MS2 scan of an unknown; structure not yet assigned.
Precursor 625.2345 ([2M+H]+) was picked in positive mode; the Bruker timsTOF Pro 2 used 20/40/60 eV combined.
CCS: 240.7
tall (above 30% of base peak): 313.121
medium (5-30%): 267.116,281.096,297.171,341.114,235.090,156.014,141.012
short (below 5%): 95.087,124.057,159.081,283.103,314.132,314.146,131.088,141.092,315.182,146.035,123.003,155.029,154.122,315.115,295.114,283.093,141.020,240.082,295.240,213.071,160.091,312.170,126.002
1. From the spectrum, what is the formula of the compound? C14H20N2O4S
2. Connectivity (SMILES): C1CCCC(NC(=O)c2scnc2COC)(C(=O)O)CC1
3. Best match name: 1-[4-(methoxymethyl)-1,3-thiazole-5-amido]cycloheptane-1-carboxylic acid
